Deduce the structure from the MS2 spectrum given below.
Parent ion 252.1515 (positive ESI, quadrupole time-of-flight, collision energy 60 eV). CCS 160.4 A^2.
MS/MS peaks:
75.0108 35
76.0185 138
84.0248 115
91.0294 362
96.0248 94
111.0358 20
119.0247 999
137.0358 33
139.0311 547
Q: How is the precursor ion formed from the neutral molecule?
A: [M+H]+
Q: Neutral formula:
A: C13H18FN3O
Q: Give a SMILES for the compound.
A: CC1CCCCN(C(=O)Nc2ccc(F)nc2)C1
